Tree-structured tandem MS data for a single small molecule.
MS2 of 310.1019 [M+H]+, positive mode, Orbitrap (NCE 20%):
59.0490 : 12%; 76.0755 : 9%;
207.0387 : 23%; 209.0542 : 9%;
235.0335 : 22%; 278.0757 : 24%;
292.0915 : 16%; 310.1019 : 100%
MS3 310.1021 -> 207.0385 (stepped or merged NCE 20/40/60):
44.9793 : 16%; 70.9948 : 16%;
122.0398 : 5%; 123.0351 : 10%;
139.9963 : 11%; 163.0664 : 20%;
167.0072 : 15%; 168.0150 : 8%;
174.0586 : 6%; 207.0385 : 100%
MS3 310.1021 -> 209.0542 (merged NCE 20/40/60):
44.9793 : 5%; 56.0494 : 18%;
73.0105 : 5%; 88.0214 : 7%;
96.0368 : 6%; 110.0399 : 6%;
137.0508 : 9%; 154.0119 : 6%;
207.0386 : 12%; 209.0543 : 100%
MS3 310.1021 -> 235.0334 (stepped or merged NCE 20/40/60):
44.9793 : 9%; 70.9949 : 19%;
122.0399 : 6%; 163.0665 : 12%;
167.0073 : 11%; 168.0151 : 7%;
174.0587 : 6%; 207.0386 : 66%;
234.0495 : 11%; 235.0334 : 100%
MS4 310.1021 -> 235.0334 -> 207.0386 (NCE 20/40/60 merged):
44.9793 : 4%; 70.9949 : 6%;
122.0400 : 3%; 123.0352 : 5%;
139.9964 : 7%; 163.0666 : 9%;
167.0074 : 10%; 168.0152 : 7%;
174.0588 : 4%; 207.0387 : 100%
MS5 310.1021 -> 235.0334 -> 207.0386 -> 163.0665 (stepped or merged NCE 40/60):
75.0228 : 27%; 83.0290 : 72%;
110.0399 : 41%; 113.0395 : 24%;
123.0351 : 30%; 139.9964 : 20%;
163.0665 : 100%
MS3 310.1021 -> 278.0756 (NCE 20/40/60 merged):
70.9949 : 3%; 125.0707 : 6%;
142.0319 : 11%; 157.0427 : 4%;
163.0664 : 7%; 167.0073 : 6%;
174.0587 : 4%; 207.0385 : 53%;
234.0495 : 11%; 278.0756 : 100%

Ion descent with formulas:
C14H17FN3O2S+ -(C4H9NO2)-> C10H8FN2S+
C14H17FN3O2S+ -(C4H7NO2)-> C10H10FN2S+
C14H17FN3O2S+ -(C3H9NO)-> C11H8FN2OS+ -(CO)-> C10H8FN2S+ -(CS)-> C9H8FN2+
C14H17FN3O2S+ -(CH4O)-> C13H13FN3OS+
formula	C14H16FN3O2S
smiles	Fc1ccc(Nc2nc(CC(=O)NCCOC)cs2)cc1
